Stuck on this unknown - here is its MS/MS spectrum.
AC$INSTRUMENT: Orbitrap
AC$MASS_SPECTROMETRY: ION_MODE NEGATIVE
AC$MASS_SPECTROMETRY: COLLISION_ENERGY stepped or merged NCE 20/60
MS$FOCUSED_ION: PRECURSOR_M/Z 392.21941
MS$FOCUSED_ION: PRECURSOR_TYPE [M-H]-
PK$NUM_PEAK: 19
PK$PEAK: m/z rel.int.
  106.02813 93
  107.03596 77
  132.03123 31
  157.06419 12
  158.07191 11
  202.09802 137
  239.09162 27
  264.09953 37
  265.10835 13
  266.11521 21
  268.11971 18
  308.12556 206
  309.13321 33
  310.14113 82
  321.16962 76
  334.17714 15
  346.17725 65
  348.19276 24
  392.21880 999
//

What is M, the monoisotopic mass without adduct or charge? 393.2277. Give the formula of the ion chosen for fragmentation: C21H26N7O-. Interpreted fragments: 346.17725 C19H20N7-; 310.14113 C15H16N7O-; 309.13321 C15H15N7O-; 308.12556 C15H14N7O-; 264.09953 C13H10N7-. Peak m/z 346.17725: C19H20N7-. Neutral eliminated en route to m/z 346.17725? C2H6O. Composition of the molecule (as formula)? C21H27N7O. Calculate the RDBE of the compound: 12. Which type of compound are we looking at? Oxazinanes / Morpholines. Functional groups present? aniline nitrogen; benzene ring; morpholine; imidazole; pyrimidine. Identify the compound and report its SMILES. c1nc2nc(Nc3ccc(N4CCOCC4)cc3)nc(NC3CCCCC3)c2[nH]1. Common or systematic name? Reversine.
